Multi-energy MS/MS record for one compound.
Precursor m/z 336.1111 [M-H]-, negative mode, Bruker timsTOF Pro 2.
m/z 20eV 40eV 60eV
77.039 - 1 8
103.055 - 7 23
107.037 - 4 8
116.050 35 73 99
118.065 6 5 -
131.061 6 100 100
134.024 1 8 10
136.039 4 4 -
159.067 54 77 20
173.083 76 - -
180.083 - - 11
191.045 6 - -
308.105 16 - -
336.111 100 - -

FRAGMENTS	173.083 C9H9N4-; 159.067 C8H7N4-
FORMULA	C17H15N5O3
SMILES	O1COc2ccc(NC(=O)Cn3nnc(-c4ccccc4C)n3)cc21
